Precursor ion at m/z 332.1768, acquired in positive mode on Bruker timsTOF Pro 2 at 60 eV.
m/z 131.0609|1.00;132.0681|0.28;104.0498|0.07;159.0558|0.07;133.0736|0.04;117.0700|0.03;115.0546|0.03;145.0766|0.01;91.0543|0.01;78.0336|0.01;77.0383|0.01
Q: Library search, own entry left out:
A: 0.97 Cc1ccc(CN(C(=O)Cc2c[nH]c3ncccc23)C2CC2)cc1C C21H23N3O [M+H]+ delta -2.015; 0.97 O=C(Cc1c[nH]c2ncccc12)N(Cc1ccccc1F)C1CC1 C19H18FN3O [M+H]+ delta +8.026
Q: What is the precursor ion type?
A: [M+H]+
Q: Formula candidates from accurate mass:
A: C21H21N3O (+3.2 ppm), C8H23F2N9OS (-5.8 ppm), C10H27ClFN7S (-7.8 ppm); 34 CHNOPSFCl formulas within 10 ppm
Q: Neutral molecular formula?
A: C21H21N3O
Q: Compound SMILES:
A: O=C(Cc1c[nH]c2ncccc12)N(C1CC1)C1CCc2ccccc21
